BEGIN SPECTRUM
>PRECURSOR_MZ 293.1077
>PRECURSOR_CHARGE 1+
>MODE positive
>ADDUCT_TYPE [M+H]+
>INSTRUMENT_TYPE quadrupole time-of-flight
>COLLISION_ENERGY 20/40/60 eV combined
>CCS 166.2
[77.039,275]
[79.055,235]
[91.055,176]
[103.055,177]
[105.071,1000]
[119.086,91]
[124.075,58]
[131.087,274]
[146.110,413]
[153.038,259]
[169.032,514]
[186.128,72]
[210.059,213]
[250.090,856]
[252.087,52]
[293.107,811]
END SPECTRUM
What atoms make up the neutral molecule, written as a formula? C13H16N4O2S
Molecular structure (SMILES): Cc1ccc(S(=O)(=O)Cc2nnnn2C2CC2)cc1C
